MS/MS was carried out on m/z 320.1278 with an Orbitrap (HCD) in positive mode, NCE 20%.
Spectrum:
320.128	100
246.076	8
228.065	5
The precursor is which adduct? [M+H]+. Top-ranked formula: C20H17NO3. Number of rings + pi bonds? 13. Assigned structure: Oc1cc(=O)n(-c2ccccc2)c(-c2ccc(C)cc2)c1C(C)=O.
